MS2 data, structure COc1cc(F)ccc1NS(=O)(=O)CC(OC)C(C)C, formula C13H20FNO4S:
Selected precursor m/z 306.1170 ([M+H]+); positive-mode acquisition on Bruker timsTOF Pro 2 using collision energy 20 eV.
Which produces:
strong (>30%): 188.019 [C7H7FNO2S+] 154.068 141.059
medium (5-30%): 274.099 274.088 [C12H17FNO3S+] 206.030 [C7H9FNO3S+]
Collision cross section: 163.8
